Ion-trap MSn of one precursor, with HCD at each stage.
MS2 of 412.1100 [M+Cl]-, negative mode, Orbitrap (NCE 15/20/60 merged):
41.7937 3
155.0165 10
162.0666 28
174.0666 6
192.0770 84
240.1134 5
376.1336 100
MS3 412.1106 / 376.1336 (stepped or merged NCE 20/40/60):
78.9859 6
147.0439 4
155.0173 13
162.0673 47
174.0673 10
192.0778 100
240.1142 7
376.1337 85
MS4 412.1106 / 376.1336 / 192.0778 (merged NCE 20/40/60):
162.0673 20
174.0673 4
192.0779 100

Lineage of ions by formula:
C18H23ClN3O4S-, minus ClH gives C18H22N3O4S-, minus C9H12O2S gives C9H10N3O2-
1. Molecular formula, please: C18H23N3O4S
2. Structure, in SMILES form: CCc1ccc(S(C)(=O)=O)cc1C(=O)Nc1cc(C2CCOCC2)[nH]n1
